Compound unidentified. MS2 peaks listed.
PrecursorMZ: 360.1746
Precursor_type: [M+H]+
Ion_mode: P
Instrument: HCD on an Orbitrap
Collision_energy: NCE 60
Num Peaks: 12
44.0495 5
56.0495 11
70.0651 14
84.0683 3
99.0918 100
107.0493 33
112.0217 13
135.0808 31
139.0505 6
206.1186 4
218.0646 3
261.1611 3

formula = C19H25N3O2S
smiles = c1cc(CC(=O)N2CCN(Cc3nc(C)cs3)CC2)ccc1OCC
name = 2-(4-ethoxyphenyl)-1-(4-((4-methylthiazol-2-yl)methyl)piperazin-1-yl)ethanone
